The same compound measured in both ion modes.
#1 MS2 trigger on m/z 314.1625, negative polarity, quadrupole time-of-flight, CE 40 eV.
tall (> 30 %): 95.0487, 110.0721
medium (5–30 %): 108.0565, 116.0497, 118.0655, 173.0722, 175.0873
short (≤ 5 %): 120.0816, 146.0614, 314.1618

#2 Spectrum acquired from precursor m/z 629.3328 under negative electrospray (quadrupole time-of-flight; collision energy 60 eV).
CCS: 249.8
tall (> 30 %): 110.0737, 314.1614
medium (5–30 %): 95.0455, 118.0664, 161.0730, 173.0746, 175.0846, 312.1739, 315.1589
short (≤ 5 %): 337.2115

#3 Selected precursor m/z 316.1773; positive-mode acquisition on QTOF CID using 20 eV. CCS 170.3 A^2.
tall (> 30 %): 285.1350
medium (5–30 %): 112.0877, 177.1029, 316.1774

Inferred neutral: 315.1698 from 314.1625 as [M-H]-; 315.1700 from 629.3328 as [2M-H]-; 315.1700 from 316.1773 as [M+H]+
Q: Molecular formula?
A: C16H21N5O2
Q: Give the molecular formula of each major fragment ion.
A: from the [2M-H]- precursor, 314.1614 C16H20N5O2-; 161.0730 C9H9N2O-; 118.0664 C8H8N-; 110.0737 C5H8N3-
Q: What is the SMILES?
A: Cn1nc(C)cc1NC(=O)CNc1cccc(C(=O)NC)c1C
Q: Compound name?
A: 3-({[(1,3-dimethyl-1H-pyrazol-5-yl)carbamoyl]methyl}amino)-N,2-dimethylbenzamide
